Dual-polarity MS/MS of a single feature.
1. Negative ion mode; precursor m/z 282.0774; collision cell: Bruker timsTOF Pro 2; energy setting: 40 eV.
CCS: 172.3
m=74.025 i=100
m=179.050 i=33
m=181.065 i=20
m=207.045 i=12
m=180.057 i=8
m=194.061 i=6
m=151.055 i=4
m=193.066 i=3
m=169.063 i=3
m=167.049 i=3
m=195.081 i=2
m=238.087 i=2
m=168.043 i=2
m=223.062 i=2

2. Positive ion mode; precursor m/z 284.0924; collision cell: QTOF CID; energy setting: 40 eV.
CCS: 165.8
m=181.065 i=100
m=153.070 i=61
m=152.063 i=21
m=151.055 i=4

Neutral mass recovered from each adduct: 283.0847 from 282.0774 as [M-H]-; 283.0851 from 284.0924 as [M+H]+.
{"formula": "C16H13NO4", "fragments": "from the [M+H]+ precursor, 181.065 C13H9O+; 153.070 C12H9+; 152.063 C12H8+; 151.055 C12H7+", "smiles": "C(C(=O)NCC(=O)O)c1cc2c(ccc3ccccc32)o1"}
